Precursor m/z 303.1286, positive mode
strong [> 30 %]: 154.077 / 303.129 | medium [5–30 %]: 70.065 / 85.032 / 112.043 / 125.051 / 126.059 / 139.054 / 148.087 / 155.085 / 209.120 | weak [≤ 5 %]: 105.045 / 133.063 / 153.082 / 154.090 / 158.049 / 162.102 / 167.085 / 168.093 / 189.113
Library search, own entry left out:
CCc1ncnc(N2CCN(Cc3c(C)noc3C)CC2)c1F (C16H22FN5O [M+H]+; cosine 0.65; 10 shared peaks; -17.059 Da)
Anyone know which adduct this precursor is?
[M+H]+
Candidate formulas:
C12H19FN4O2S (+0.2 ppm), C16H24Cl2O (+3.0 ppm), C7H14F4N8O (-4.5 ppm), C11H23FO6S (+4.6 ppm); 20 CHNOPSFCl formulas within 5 ppm
Formula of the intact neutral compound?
C12H19FN4O2S
Which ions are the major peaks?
209.120 C10H14FN4+, 168.093 C8H11FN3+, 154.077 C7H9FN3+, 148.087 C8H10N3+, 133.063 C7H7N3+, 125.051 C6H6FN2+, 105.045 C6H5N2+, 70.065 C4H8N+
Diagnostic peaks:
70.065 = pyrrolinium (proline/pyrrolidine immonium)
Write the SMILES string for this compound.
CCc1ncnc(N2CCC(N(C)S(C)(=O)=O)C2)c1F
Which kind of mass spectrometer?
Orbitrap ID-X, MSn scans merged into one pseudo-MS2
CE:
merged NCE 20/40/45/60
